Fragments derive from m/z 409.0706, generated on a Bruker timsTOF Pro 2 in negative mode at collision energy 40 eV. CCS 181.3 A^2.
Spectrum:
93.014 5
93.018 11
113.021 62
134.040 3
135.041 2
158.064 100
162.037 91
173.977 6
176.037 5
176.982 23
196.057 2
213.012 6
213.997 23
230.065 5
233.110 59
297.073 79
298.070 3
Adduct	[M+HCOO]-
Formula	C14H18F2N2O3S2
Fragments	158.064 C7H12NOS-
Groups	amide, sulfonamide, thioether, benzene ring, aryl fluoride
Smiles	CCC(C)NC(=O)C1CSCN1S(=O)(=O)c1ccc(F)cc1F
